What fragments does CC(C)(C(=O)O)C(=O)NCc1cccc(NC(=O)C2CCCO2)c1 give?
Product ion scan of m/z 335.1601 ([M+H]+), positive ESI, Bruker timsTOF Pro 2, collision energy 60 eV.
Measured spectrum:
77.0392 19
79.0550 33
91.0548 66
93.0576 12
106.0657 100
108.0808 27
115.0551 10
120.0813 12
130.0656 19
134.0605 32
143.0740 21
176.1070 22
CCS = 179.1
